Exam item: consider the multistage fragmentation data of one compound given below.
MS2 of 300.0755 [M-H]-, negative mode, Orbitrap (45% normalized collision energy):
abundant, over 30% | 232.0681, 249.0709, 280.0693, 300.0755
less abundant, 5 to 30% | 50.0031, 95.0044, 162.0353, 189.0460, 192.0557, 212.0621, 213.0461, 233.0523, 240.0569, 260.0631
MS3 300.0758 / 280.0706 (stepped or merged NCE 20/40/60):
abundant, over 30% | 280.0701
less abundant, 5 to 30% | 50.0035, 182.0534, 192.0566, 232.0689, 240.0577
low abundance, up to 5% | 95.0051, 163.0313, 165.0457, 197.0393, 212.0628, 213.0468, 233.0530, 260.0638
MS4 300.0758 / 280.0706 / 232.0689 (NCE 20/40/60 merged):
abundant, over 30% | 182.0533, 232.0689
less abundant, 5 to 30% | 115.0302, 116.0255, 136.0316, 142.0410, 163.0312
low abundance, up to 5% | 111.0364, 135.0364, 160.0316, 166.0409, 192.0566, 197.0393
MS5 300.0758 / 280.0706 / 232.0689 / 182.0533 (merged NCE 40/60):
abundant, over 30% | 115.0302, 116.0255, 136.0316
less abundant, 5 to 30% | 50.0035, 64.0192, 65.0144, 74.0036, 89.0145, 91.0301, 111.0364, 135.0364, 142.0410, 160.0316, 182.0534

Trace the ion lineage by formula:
C13H10F4N3O-, minus FH gives C13H9F3N3O-, minus CHFO gives C12H8F2N3-, minus C4H2 gives C8H6F2N3-
FORMULA	C13H11F4N3O
SMILES	Cc1nc(Nc2ccc(OC(F)F)cc2)cc(C(F)F)n1
NAME	N-[4-(difluoromethoxy)phenyl]-6-(difluoromethyl)-2-methylpyrimidin-4-amine
